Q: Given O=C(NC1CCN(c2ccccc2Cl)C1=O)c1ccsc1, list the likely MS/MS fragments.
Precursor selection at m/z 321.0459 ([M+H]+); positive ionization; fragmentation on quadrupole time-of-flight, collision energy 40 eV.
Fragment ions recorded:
mz = [82.9959, 110.9908, 130.0668, 138.0110, 140.0266, 166.0062, 166.0430, 194.0375];
relInt = [4, 100, 5, 7, 6, 2, 7, 14];
